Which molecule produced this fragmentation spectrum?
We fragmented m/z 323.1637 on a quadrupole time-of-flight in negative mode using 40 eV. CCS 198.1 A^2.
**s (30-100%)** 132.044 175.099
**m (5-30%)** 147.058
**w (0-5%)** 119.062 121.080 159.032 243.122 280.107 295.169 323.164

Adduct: [M-H]-
Neutral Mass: 324.1699
Precursor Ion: C17H19N6O-
Fragments: 175.099 C9H11N4-, 147.058 C8H7N2O-, 132.044 C8H6NO-
Formula: C17H20N6O
Rdbe: 11
Groups: amide; pyridine; imidazole; pyrazole
Smiles: CC(C)n1ncc2cc(NC(=O)C3CCn4cncc4C3)cnc21
